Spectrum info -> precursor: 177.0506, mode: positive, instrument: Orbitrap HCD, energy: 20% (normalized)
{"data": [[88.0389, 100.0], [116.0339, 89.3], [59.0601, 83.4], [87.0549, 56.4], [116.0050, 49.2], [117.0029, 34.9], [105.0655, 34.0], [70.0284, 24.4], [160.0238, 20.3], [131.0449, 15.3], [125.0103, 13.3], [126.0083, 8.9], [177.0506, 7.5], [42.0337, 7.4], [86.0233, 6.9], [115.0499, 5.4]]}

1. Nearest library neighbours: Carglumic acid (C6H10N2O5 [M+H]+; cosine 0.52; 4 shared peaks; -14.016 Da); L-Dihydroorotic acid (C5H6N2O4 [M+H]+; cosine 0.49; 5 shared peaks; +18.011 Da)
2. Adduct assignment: [M+H]+
3. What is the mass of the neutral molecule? 176.0433
4. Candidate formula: C5H8N2O5
5. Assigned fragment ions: 116.0339 C4H6NO3+, 105.0655 C3H9N2O2+, 88.0389 C3H6NO2+, 87.0549 C3H7N2O+, 59.0601 C2H7N2+
6. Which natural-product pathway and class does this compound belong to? Amino acids and Peptides > Small peptides > Aminoacids
7. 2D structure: NC(CNC(=O)C(=O)O)C(=O)O
8. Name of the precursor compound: Dencichin
